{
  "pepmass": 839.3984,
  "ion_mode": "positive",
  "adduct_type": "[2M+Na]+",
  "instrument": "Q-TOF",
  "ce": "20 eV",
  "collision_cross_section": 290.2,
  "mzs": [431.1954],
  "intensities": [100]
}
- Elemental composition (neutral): C24H28N2O4
